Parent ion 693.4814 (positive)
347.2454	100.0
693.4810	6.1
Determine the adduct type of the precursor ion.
[2M+H]+
What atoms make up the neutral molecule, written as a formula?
C19H30N4O2
MS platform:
Bruker timsTOF Pro 2
Which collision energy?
20 eV
Collision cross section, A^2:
272.3
